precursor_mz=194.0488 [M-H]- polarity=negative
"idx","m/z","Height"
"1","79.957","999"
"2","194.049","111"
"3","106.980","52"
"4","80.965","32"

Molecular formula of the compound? C6H13NO4S. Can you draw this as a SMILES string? O=S(=O)(O)CCN1CCOCC1. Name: MES. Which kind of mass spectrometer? Orbitrap ID-X. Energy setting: NCE 45.
